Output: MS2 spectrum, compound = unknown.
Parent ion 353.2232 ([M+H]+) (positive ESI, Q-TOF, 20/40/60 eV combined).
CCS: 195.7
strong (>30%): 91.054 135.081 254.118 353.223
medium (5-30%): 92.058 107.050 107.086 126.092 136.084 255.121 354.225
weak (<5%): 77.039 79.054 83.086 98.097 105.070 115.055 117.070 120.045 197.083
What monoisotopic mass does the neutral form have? 352.2151
Precursor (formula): C22H29N2O2+
Peak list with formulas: 254.118 C16H16NO2+; 135.081 C9H11O+; 91.054 C7H7+
List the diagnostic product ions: 91.054 = benzyl/tropylium, 77.039 = phenyl
What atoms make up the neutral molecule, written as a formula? C22H28N2O2
IHD? 10
Which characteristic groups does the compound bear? amide; aniline nitrogen; benzene ring
Proposed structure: CCOc1ccccc1CNc1ccc(C(=O)N2CCCCCC2)cc1
